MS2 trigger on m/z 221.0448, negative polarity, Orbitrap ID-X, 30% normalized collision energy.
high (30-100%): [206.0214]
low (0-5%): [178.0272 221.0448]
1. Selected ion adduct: [M-H]-
2. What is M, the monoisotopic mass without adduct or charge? 222.0528
3. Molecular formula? C11H10O5
4. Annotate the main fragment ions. 206.0214 C10H6O5-
5. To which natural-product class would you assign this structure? Shikimates and Phenylpropanoids / Coumarins
6. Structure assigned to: Reticulol
7. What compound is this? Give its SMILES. COc1c(O)cc2cc(C)oc(=O)c2c1O
8. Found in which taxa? Streptomyces mobaraensis
